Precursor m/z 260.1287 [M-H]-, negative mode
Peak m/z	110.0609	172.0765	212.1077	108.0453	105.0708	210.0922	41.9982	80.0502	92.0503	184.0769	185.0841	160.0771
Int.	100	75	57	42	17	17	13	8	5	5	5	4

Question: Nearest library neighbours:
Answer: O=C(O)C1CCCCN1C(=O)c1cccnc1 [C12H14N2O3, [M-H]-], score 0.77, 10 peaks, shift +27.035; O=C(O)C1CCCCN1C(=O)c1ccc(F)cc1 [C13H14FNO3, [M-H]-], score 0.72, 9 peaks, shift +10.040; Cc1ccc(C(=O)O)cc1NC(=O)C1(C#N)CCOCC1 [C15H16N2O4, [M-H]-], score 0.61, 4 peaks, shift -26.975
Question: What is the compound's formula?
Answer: C15H19NO3
Question: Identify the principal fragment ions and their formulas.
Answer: 212.1077 C14H14NO-; 172.0765 C11H10NO-; 110.0609 C6H8NO-; 108.0453 C6H6NO-; 105.0708 C8H9-
Question: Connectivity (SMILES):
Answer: Cc1cc(C)cc(C(=O)N2CCCCC2C(=O)O)c1
Question: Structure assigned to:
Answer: 1-(3,5-DIMETHYLBENZOYL)PIPERIDINE-2-CARBOXYLIC ACID
Question: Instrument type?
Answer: Orbitrap ID-X
Question: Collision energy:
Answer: NCE 60
